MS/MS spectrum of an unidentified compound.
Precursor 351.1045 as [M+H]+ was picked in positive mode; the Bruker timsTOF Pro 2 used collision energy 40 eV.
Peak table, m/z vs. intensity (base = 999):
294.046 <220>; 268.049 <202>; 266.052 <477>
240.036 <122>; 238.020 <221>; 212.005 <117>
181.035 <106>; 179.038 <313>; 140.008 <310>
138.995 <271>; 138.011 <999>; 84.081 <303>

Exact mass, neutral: 350.0968
Looking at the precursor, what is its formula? C16H20ClN4OS+
m/z 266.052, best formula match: C12H13ClN3S+
Which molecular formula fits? C16H19ClN4OS
How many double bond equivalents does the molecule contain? 9
Tentative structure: CCn1c(SC(C)C(=O)NC2CC2)nnc1-c1cccc(Cl)c1
